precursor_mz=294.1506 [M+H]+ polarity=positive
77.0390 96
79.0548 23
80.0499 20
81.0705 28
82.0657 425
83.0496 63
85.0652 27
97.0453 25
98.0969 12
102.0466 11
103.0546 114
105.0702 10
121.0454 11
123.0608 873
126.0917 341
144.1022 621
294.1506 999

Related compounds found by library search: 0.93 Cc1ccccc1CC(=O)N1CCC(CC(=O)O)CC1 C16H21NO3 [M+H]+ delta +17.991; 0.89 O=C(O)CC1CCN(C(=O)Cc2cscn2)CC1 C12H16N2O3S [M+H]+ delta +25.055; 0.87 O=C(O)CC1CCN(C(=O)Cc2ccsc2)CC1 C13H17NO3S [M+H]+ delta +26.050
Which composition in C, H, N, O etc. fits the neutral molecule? C16H20FNO3
Precursor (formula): C16H21FNO3+
Peak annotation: 144.1022 C7H14NO2+, 126.0917 C7H12NO+, 123.0608 C8H8F+, 103.0546 C8H7+, 83.0496 C5H7O+, 82.0657 C5H8N+, 77.0390 C6H5+
Diagnostic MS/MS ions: 77.0390 = phenyl
Molecular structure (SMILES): Cc1ccc(F)c(CC(=O)N2CCC(CC(=O)O)CC2)c1
MS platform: Bruker timsTOF Pro 2
Collision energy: stepped 20/40/60 eV
Collision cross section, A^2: 170.0
